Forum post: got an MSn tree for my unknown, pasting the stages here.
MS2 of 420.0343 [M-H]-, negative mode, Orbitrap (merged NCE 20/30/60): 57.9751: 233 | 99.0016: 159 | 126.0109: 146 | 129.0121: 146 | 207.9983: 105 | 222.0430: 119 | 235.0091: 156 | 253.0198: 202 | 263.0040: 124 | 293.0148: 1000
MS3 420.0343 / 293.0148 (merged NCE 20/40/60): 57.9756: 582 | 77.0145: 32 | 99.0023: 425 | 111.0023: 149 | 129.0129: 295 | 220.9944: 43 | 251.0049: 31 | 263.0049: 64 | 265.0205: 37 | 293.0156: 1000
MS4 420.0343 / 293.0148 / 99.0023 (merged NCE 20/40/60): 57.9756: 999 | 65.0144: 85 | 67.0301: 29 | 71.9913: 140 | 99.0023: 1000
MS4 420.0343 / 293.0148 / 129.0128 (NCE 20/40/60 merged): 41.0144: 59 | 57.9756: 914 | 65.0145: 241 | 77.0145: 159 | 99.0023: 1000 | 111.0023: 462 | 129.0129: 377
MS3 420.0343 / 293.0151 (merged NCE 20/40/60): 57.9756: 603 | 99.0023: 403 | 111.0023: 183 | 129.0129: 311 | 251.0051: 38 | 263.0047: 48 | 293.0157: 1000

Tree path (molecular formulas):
C19H16Cl2N3O2S-, minus C6H6ClN gives C13H10ClN2O2S-
- Give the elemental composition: C19H17Cl2N3O2S
- What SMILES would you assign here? O=C(CSc1ncc(CO)n1Cc1ccc(Cl)cc1)Nc1cccc(Cl)c1
